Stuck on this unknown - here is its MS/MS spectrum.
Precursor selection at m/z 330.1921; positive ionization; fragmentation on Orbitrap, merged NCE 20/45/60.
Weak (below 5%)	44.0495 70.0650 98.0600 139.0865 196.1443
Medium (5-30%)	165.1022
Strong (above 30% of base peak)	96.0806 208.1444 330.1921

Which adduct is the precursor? [M+H]+
Formula: C17H23N5O2
Which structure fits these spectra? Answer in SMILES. C1CC(c2nnc(C(C)C)o2)CCN1CC(=O)Nc1cccnc1
